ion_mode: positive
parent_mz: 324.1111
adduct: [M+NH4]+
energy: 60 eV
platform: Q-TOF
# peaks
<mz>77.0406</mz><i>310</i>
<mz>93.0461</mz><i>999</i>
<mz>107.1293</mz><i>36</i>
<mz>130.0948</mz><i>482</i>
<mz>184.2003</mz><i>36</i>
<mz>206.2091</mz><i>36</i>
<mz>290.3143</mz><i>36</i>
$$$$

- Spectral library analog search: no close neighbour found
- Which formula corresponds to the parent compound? C13H14N4O3S
- Can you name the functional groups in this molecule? amide; sulfonamide; benzene ring
- Putative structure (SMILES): Cc1cnc(C(=O)Nc2ccc(CS(N)(=O)=O)cc2)cn1
